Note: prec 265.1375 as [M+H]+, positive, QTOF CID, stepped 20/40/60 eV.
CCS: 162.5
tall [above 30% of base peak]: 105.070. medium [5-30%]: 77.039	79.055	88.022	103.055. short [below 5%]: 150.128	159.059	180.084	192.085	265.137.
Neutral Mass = 264.1296
Formula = C14H20N2OS
Groups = amide; secondary amine; thioether; benzene ring
Smiles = CCN(Cc1ccccc1C)C(=O)C1CSCN1
